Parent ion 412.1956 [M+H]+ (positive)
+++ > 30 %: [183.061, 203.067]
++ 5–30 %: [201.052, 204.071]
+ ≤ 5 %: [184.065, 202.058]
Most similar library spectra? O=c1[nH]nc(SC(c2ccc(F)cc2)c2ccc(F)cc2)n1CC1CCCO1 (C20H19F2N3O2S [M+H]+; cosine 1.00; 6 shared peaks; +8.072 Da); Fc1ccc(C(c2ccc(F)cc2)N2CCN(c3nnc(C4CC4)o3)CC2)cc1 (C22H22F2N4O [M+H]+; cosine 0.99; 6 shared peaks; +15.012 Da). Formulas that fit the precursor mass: C22H23F2N5O (+3.1 ppm), C22H31F2NS2 (+4.2 ppm), C16H33N3O5S2 (+5.3 ppm), C14H31ClN7O3P (-7.6 ppm); 93 CHNOPSFCl formulas within 10 ppm. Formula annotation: C22H23F2N5O. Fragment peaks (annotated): 203.067 C13H9F2+, 201.052 C13H7F2+. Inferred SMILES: O=C(CCn1cncn1)N1CCN(C(c2ccc(F)cc2)c2ccc(F)cc2)CC1. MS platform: Bruker timsTOF Pro 2. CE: stepped 20/40/60 eV. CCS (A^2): 195.4.
